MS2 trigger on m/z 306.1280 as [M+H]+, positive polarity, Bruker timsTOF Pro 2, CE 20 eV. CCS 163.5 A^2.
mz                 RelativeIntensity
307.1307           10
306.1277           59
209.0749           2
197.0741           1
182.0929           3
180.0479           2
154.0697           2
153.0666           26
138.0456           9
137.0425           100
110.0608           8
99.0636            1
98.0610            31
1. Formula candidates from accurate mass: C8H19N9S2 (+0.8 ppm), C15H19N3O2S (+3.0 ppm), C12H20F5NS (-9.6 ppm); 41 CHNOPSFCl formulas within 10 ppm
2. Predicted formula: C15H19N3O2S
3. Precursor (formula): C15H20N3O2S+
4. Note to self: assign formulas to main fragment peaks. 153.0666 C7H9N2O2+, 137.0425 C8H9S+, 110.0608 C6H8NO+, 98.0610 C5H8NO+
5. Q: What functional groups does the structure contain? urea; thioether; benzene ring
6. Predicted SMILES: CSc1ccc(CNC(=O)NCc2c(C)noc2C)cc1
7. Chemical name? 3-[(3,5-dimethyl-1,2-oxazol-4-yl)methyl]-1-{[4-(methylsulfanyl)phenyl]methyl}urea
